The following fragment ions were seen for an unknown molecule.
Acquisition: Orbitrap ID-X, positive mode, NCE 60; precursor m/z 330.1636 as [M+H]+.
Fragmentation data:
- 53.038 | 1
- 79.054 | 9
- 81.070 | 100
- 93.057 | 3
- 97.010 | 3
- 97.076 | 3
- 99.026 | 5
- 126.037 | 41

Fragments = 126.037 C6H8NS+; 81.070 C6H9+; 79.054 C6H7+
Formula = C18H23N3OS
Groups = amide; thiophene; pyrazole
Smiles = Cc1cc(C)n(C(CNC(=O)C2CC=CCC2)c2cccs2)n1
